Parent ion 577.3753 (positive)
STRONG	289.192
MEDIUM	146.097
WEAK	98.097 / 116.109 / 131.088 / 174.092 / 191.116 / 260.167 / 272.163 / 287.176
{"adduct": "[2M+H]+", "neutral_mass": "288.1838", "formula": "C17H24N2O2", "fragments": "289.192 C17H25N2O2+; 174.092 C11H12NO+; 146.097 C10H12N+", "smiles": "N1CCc2c(cccc2CC(=O)NC2CC(C)OC2C)C1", "instrument": "Bruker timsTOF Pro 2", "collision_energy": "20/40/60 eV combined", "ccs": "246.8"}
